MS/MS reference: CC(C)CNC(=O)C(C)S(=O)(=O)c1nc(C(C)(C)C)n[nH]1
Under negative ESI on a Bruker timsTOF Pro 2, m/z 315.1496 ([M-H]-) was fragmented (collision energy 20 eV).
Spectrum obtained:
medium, 5-30% at m/z 195.1620, 216.0820, 242.0614.
strong, above 30% of base peak at m/z 251.1879, 315.1500.
